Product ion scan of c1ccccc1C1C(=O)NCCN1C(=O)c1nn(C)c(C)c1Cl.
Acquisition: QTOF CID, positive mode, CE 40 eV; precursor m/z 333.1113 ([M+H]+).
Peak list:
m/z: 91.054 rel: 2 / m/z: 156.033 rel: 48 / m/z: 157.017 rel: 100 / m/z: 197.059 rel: 3 / m/z: 198.044 rel: 2 / m/z: 199.075 rel: 4 / m/z: 200.059 rel: 37
Collision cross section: 174.4
